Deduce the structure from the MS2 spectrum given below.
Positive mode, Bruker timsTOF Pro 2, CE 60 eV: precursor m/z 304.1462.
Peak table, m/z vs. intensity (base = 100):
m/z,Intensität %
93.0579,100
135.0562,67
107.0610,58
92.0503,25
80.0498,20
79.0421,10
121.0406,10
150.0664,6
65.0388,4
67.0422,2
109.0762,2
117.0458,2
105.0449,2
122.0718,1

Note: [M+H]+ assumed; M = 304.1462 - 1.0073 = 303.1389 Da.
28 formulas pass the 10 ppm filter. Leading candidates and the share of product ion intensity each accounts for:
C9H18FN9S -0.2 ppm, 100%
C17H22NO2P +0.4 ppm, 100%
C13H19F2N3O3 -1.7 ppm, 100%
C16H18FN3O2 +2.0 ppm, 100%
C19H17N3O +5.8 ppm, 100%
The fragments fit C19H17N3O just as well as C16H18FN3O2, but the true formula is C16H18FN3O2 (+2.0 ppm, RDBE 9).
The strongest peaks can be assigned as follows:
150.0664 C7H8N3O+, loss of C9H11FO
93.0579 C6H7N+, loss of C10H12FN2O2
80.0498 C5H6N+, loss of C11H13FN2O2
79.0421 C5H5N+, loss of C11H14FN2O2
65.0388 C5H5+, loss of C11H14FN3O2
Candidate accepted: c1ccc(CNC(=O)NCC(C)Oc2cccc(F)c2)cn1, C16H18FN3O2.
